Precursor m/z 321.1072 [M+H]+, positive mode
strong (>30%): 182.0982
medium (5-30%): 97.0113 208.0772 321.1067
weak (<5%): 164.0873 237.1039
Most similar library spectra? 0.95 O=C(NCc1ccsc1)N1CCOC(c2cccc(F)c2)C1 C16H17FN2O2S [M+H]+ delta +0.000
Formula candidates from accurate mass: C17H21O2PS (-0.2 ppm), C16H17FN2O2S (+1.4 ppm), C14H22FO3PS (-3.8 ppm); 69 CHNOPSFCl formulas within 10 ppm
Neutral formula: C16H17FN2O2S
Output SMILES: O=C(NCc1ccsc1)N1CCOC(c2ccccc2F)C1
Which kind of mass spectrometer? Bruker timsTOF Pro 2
Collision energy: 20 eV
CCS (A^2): 173.0
